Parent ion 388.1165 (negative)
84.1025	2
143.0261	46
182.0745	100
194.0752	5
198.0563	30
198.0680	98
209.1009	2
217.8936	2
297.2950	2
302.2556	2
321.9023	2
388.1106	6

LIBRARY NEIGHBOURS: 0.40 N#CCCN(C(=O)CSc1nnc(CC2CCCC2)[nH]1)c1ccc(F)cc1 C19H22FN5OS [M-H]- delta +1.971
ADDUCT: [M-H]-
CANDIDATE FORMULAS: C19H15N7O3 (+0.4 ppm), C15H24Cl2F3N3O (-2.8 ppm), C10H21ClF5N5O3 (-3.9 ppm), C17H22F3N3S2 (+7.8 ppm); 128 CHNOPSFCl formulas within 10 ppm
FORMULA: C19H15N7O3
FRAGMENTS: 198.0680 C11H8N3O-
GROUPS: amide, nitro, benzene ring, imidazole
SMILES: Cc1ccc(-c2ncc[nH]2)cc1NC(=O)c1cn(-c2cccc([N+](=O)[O-])c2)nn1
INSTRUMENT: Bruker timsTOF Pro 2
COLLISION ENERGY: stepped 20/40/60 eV
CCS: 214.2
